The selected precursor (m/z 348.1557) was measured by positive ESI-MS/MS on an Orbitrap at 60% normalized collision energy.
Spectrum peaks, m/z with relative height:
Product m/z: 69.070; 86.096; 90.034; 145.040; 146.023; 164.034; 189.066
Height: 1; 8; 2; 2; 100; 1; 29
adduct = [M+H]+
formula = C17H21N3O5
smiles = CCC(C)C(NC(=O)C(C)n1c(=O)[nH]c2ccccc2c1=O)C(=O)O
name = EiM07-17663
